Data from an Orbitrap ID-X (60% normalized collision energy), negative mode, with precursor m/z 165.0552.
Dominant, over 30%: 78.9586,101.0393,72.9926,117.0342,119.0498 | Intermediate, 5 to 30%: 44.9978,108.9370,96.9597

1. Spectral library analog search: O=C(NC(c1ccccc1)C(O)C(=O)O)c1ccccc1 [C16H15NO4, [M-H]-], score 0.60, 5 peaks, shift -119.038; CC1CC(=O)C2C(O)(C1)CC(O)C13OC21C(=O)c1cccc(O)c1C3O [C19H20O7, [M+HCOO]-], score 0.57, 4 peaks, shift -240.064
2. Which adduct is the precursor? [M-H]-
3. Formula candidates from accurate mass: C7H12F2S (-1.8 ppm), C4H11ClN4O (+2.0 ppm), C9H10O3 (-3.1 ppm)
4. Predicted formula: C9H10O3
5. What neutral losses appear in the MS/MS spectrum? CH2O2 (formic acid (or H2O + CO)) to 119.0498; C7H8 (toluene) to 72.9926
6. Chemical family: Phenylpropanoids and polyketides > Phenylpropanoic acids
7. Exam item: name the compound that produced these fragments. DL-3-Phenyllactic acid
8. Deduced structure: O=C(O)C(O)Cc1ccccc1
9. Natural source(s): Grosmannia huntii, Grosmannia crassivaginata
